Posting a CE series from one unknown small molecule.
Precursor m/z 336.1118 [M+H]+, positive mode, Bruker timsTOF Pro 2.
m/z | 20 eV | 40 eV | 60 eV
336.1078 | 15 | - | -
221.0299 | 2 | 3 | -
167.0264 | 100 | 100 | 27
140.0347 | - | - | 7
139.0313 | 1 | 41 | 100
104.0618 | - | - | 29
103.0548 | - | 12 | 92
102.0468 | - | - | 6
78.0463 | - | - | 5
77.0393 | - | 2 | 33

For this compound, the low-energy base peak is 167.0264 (C9H8ClO+) and the high-energy base peak is 139.0313 (C8H8Cl+).
Main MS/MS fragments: 167.0264 C9H8ClO+, 139.0313 C8H8Cl+, 103.0548 C8H7+, 77.0393 C6H5+
What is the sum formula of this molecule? C16H18ClN3O3
SMILES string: c1(C2CCN(C(=O)c3cc(C)c(Cl)cc3C)CC2)n[nH]c(=O)o1
